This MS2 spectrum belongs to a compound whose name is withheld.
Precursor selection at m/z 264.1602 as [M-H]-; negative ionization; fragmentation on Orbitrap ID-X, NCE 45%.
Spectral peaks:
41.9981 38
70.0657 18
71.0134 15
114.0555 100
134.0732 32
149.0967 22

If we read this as [M-H]-, the neutral should be 264.1602 + 1.0073 = 265.1675 Da.
6 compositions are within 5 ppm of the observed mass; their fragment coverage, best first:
C15H23NO3 -1.2 ppm, 100%
C9H24N5O2P +2.7 ppm, 100%
C8H20FN7O2 +4.6 ppm, 100%
C10H24ClN5O +2.0 ppm, 25%
Result: C15H23NO3 (-1.2 ppm, RDBE 5). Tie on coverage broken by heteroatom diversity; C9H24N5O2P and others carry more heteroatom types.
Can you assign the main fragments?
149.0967 C10H13O-, loss of C5H9NO2
134.0732 C9H10O-, loss of C6H12NO2
114.0555 C5H8NO2-, loss of C10H14O
71.0134 C3H3O2-, loss of C12H19NO
70.0657 C4H8N-, loss of C11H14O3
41.9981 CNO-, loss of C14H22O2; cyanate
Portions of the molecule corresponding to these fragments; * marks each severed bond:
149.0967 *C(=O)C1C(C=C(C)C)C1(C)C
114.0555 *NC1CC(C(=O)O)C1
70.0657 *NC1CC(*)C1
The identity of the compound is CC(C)=CC1C(C(=O)NC2CC(C(=O)O)C2)C1(C)C, formula C15H23NO3.
